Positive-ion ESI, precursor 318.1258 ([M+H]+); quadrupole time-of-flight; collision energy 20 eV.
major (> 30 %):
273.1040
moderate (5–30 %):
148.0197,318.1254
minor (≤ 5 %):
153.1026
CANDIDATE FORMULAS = C8H18ClF2N7O2 (+2.1 ppm), C16H16FN3O3 (+3.0 ppm), C11H22F3N3S2 (-6.9 ppm); 52 CHNOPSFCl formulas within 10 ppm
FORMULA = C16H16FN3O3
FRAGMENTS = 273.1040 C15H14FN2O2+; 153.1026 C8H13N2O+; 148.0197 C8H3FNO+
GROUPS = amide; nitrile; benzene ring; pyrrolidine; aryl fluoride
SMILES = N#Cc1cc(C(=O)N2CC3COCCC3(C(N)=O)C2)ccc1F
NAME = (3aR,7aR)-2-(3-cyano-4-fluorobenzoyl)-octahydropyrano[3,4-c]pyrrole-7a-carboxamide
